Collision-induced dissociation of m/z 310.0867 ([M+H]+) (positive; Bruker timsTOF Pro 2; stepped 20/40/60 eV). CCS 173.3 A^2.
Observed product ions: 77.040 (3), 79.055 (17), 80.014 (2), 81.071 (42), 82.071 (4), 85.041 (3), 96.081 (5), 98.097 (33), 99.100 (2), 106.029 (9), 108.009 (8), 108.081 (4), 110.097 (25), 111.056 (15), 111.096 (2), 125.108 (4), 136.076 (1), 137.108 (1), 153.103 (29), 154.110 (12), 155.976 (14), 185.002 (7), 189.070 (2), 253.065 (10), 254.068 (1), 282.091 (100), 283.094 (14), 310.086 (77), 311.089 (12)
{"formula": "C13H15N3O4S", "groups": "lactam, nitrile, sulfonamide, piperazine, furan", "smiles": "N#Cc1ccc(S(=O)(=O)N2CC(=O)NC3CCCCC32)o1", "name": "5-[(3-oxo-decahydroquinoxalin-1-yl)sulfonyl]furan-2-carbonitrile"}
